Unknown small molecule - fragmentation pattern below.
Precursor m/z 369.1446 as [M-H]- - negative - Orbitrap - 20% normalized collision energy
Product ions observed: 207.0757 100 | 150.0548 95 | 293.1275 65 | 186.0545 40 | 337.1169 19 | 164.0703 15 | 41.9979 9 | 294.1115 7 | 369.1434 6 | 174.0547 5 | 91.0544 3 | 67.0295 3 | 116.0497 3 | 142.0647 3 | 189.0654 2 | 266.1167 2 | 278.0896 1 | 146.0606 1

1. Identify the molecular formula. C20H22N2O5
2. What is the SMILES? COC(=O)C(Cc1ccccc1)NC(=O)CNC(=O)c1ccc(OC)cc1
